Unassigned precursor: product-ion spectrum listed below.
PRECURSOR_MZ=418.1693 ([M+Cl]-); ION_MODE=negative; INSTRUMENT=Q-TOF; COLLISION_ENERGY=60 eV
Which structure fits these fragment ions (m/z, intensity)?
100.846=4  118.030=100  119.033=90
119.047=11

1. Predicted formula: C22H26FN3O2
2. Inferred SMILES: CC(=O)NCC1CCCN(C(C(=O)Nc2ccc(F)cc2)c2ccccc2)C1
